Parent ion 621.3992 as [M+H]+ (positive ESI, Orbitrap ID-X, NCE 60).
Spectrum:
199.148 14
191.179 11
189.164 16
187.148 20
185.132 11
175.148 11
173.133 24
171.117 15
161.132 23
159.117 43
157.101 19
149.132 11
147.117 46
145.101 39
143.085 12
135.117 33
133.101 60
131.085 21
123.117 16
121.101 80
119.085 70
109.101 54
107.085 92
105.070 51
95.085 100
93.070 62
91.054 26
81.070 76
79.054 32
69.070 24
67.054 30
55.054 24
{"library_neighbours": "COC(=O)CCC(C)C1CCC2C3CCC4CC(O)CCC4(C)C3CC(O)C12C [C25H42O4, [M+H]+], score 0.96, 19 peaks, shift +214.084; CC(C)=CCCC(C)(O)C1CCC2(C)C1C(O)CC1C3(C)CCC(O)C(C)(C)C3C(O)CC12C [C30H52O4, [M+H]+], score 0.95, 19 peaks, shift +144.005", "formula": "C35H56O9", "np_class": "Terpenoids; Triterpenoids", "smiles": "C=C(C)C(O)CCC(C)(O)C1(O)CCC2(C)C1C(OC(C)=O)CC1C3(C)CCC(OC(=O)CC(=O)O)C(C)(C)C3CCC12C"}
